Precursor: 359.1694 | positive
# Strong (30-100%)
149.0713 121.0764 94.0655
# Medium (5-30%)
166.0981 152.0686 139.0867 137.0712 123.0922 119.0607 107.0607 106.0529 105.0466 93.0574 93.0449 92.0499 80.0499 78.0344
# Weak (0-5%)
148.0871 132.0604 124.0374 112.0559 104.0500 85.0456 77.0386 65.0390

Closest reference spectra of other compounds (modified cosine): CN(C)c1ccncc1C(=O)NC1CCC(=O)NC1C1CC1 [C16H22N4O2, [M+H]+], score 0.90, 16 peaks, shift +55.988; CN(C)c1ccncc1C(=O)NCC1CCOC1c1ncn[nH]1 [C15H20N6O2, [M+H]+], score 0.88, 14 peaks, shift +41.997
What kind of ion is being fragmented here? [M+H]+
Candidate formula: C16H21F3N4O2
Top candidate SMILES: CC(=O)N1CC(NC(=O)c2cnccc2N(C)C)CCC1C(F)(F)F
MS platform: Bruker timsTOF Pro 2
CE: 60 eV
Collision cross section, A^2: 179.4
